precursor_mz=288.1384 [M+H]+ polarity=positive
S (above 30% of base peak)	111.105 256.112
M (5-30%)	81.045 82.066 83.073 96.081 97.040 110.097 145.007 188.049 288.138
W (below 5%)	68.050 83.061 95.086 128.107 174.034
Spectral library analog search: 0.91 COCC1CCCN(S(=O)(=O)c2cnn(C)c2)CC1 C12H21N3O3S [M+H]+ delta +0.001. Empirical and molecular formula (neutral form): C12H21N3O3S. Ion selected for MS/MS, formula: C12H22N3O3S+. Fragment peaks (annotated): 256.112 C11H18N3O2S+; 111.105 C7H13N+; 82.066 C5H8N+. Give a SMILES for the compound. COCC1CCCN(S(=O)(=O)c2ccnn2C)CC1. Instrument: Bruker timsTOF Pro 2. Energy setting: stepped 20/40/60 eV. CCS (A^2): 166.8.
